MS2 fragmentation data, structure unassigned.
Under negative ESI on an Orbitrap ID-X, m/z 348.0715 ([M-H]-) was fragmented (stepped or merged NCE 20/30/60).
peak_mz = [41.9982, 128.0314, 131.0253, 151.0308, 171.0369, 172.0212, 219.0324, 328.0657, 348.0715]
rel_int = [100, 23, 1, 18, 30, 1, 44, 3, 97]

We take [M-H]-, so the intact neutral weighs 348.0715 + 1.0073 = 349.0788 Da.
Mass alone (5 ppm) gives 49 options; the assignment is C17H14ClF2N3O, error -1.6 ppm, RDBE 11.
So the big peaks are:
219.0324 C11H8ClN2O-, loss of C6H5F2N
151.0308 C7H4FN2O-, loss of C10H9ClFN
128.0314 C6H4F2N-, loss of C11H9ClN2O
41.9982 CNO-, loss of C16H13ClF2N2; cyanate
Match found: C17H14ClF2N3O / O=C(NCCc1c[nH]c2ccc(Cl)cc12)C(F)(F)c1cccnc1
